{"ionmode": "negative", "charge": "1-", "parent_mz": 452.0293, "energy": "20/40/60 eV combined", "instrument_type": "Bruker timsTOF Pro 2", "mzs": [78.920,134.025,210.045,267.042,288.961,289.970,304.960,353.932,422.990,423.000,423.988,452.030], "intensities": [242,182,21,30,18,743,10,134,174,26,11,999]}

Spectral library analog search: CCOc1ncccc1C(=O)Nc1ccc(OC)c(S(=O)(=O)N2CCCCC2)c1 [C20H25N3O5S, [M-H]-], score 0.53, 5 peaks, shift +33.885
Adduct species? [M-H]-
Write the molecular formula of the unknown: C18H20BrN3O4S
Interpreted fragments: 422.990 C16H14BrN3O4S-; 289.970 C12H7BrN2O2-; 78.920 Br-
Propose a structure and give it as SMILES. CCOc1ccc(NC(=O)c2cncc(Br)c2)cc1S(=O)(=O)N1CCCC1
